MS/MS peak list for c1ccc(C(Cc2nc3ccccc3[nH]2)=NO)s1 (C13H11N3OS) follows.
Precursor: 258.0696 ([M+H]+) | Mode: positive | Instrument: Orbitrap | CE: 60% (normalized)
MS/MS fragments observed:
mz: 240.059 | abundance: 629; mz: 213.048 | abundance: 42; mz: 132.068 | abundance: 91; mz: 131.060 | abundance: 999; mz: 104.049 | abundance: 208; mz: 95.049 | abundance: 24
